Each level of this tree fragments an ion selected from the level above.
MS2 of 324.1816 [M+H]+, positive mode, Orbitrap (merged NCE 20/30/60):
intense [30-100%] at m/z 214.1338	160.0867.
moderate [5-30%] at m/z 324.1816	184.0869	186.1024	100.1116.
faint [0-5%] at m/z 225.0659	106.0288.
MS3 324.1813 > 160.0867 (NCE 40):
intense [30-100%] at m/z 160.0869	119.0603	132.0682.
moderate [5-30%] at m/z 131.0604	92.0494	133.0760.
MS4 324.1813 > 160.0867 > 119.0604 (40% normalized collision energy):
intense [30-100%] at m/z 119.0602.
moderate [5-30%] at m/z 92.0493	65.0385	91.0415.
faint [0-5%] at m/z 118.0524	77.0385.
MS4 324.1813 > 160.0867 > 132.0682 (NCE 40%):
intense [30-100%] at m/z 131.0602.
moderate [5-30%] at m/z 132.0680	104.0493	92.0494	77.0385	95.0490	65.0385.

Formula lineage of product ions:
C18H22N5O+ -(C9H12N2O)-> C9H10N3+ -(C2H3N)-> C7H7N2+
C18H22N5O+ -(C9H12N2O)-> C9H10N3+ -(CH2N)-> C8H8N2+
Formula	C18H21N5O
Smiles	Cc1ccc(OCC2CCN(c3nc4ccccc4n3C)C2)nn1
